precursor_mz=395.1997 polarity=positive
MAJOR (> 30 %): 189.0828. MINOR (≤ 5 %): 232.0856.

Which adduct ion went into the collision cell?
[M+H]+
Formula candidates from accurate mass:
C21H23FN6O (+1.7 ppm), C22H32Cl2N2 (-4.6 ppm), C16H26N8O2S (+6.3 ppm); 85 CHNOPSFCl formulas within 10 ppm
Which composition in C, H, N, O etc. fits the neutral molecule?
C21H23FN6O
Elemental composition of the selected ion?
C21H24FN6O+
Peak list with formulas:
189.0828 C11H10FN2+
Which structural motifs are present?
urea; benzene ring; piperidine; pyrazole; pyrimidine; aryl fluoride
In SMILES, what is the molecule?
Cn1ccc(C(NC(=O)N2CCC(c3ccncn3)CC2)c2ccc(F)cc2)n1
Instrument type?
Bruker timsTOF Pro 2
Collision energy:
20 eV
CCS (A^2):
281.9
